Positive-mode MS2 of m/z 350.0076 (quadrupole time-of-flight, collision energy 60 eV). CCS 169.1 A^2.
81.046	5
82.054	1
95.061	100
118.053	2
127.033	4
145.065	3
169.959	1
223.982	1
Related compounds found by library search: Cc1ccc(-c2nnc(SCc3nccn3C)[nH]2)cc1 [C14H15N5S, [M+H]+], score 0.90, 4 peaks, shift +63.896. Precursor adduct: [M+H]+. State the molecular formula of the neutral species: C13H12BrN5S. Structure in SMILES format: Cn1ccnc1CSc1nnc(-c2ccccc2Br)[nH]1.
